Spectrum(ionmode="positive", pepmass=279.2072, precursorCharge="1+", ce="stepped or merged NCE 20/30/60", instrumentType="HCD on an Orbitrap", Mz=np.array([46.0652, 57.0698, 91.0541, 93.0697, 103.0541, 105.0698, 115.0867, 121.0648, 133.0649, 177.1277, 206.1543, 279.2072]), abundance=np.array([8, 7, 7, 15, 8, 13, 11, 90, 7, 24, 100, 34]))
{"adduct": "[M+H]+", "formula": "C16H26N2O2", "precursor_ion": "C16H27N2O2+", "diagnostic_ions": "91.0541 = benzyl/tropylium, 57.0698 = butyl cation", "smiles": "CCCCOc1cccc(CCNCC(=O)N(C)C)c1", "name": "Evenamide"}
